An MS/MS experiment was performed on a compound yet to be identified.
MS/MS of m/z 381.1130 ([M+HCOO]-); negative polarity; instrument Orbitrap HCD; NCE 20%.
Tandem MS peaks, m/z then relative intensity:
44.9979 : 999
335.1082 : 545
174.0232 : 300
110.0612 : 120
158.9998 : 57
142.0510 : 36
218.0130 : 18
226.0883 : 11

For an [M+HCOO]- ion, the uncharged species has mass 381.1130 - 44.9982 = 336.1148 Da.
formula_candidates=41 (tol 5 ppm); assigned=C16H20N2O4S; error=+1.2 ppm; rdbe=8
Proposed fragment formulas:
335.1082 C16H19N2O4S-, loss of formic acid from the adduct (CH2O2)
174.0232 C6H8NO3S-, loss of C11H13NO3
158.9998 C5H5NO3S-, loss of C12H16NO3
110.0612 C6H8NO-, loss of C11H13NO5S
Spectrum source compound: CN(C)S(=O)(=O)c1ccc(C(=O)NCCCc2ccccc2)o1, C16H20N2O4S.
